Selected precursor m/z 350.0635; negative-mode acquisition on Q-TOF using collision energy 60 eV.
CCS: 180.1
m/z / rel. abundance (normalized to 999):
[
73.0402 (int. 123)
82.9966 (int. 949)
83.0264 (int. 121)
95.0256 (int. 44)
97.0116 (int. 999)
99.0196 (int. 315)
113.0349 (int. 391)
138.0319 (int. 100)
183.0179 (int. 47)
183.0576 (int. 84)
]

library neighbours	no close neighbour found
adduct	[M-H]-
formula	C15H17N3O3S2
groups	amide; thiophene
smiles	O=C(CNC(=O)CNC(=O)c1cccs1)NCCc1cccs1
